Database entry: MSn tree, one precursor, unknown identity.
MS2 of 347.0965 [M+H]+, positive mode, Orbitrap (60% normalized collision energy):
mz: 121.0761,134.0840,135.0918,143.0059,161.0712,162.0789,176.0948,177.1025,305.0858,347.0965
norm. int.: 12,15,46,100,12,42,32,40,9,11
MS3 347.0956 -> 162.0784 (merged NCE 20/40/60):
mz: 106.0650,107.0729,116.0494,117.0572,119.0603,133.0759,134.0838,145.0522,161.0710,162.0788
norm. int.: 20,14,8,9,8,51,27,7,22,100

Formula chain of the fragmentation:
C18H17ClFN2O2+ -(C9H7ClFO)-> C9H10N2O+
Question: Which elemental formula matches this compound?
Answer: C18H16ClFN2O2
Question: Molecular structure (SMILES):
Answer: CN1C(=O)CCc2cc(NC(=O)Cc3c(F)cccc3Cl)ccc21
Question: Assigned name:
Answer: 2-(2-CHLORO-6-FLUOROPHENYL)-N-(1-METHYL-2-OXO-1,2,3,4-TETRAHYDROQUINOLIN-6-YL)ACETAMIDE
